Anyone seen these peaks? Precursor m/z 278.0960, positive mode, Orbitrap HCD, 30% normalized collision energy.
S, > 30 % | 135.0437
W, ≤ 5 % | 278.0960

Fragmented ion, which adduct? [M+H]+. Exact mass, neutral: 277.0885. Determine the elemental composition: C13H15N3O2S. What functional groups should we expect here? amide; methoxy; benzene ring. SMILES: CCCc1nnc(NC(=O)c2ccccc2OC)s1.
